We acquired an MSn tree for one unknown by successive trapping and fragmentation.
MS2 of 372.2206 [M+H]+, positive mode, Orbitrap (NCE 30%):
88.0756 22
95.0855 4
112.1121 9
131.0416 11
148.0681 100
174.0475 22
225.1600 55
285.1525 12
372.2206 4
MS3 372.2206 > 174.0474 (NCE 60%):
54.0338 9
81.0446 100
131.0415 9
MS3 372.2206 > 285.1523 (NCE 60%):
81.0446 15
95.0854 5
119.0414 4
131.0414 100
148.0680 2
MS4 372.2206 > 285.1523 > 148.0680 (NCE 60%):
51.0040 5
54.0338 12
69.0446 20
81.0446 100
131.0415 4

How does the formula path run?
C17H28F2N5O2+ -(C11H22N2O)-> C6H6F2N3O+
C17H28F2N5O2+ -(C4H9NO)-> C13H19F2N4O+ -(C8H11NO)-> C5H8F2N3+
Molecular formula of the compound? C17H27F2N5O2
Enter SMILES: O=C(NCc1nccn1C(F)F)NCC1(N2CCOCC2)CCCCC1
